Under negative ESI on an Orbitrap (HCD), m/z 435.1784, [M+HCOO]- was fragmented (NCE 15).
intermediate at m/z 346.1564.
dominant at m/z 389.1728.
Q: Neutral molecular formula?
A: C21H22N6O2
Q: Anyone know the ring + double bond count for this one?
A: 14
Q: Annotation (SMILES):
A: O=C(NCc1nnnn1-c1ccccc1)C1CCCCN1C(=O)c1ccccc1
Q: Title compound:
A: 1-benzoyl-N-[(1-phenyl-1H-1,2,3,4-tetrazol-5-yl)methyl]piperidine-2-carboxamide
